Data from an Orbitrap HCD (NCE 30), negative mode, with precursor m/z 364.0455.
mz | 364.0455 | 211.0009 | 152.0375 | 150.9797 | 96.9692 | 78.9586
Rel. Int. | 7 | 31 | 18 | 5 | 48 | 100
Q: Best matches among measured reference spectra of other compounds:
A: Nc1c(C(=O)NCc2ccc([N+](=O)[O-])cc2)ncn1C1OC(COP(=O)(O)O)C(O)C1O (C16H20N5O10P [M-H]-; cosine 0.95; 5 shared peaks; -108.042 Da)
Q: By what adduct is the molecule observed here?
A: [M-H]-
Q: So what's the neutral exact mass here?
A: 365.0537
Q: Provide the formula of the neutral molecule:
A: C10H13FN5O7P
Q: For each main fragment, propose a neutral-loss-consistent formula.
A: 152.0375 C5H3FN5-; 96.9692 H2O4P-; 78.9586 O3P-
Q: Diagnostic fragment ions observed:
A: 96.9692 = dihydrogen phosphate; 78.9586 = metaphosphate
Q: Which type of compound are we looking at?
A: Purine nucleotides / Purine ribonucleotides
Q: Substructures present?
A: alcohol; phosphate; imidazole; pyrimidine; aryl fluoride
Q: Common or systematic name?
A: fludarabine phosphate
Q: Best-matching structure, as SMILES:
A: Nc1nc(F)nc2c1ncn2C1OC(COP(=O)(O)O)C(O)C1O
